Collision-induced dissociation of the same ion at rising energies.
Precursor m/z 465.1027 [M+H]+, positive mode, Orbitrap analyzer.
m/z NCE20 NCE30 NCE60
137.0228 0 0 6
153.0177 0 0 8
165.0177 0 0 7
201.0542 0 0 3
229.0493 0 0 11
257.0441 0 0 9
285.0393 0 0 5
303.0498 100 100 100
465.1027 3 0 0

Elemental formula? C21H20O12. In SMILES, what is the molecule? c1c(OC2OC(CO)C(O)C(O)C2O)cc2oc(-c3ccc(O)c(O)c3)c(O)c(=O)c2c1O. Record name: Quercimeritrin.
